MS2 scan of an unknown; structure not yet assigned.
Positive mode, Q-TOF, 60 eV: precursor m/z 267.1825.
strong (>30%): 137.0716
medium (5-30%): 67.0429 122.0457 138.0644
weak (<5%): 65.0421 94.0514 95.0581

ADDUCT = [M+H]+
FORMULA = C13H22N4O2
GROUPS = amide; pyrazole
SMILES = CCn1nc(C(C)C)cc1C(=O)N(C)CC(=O)NC
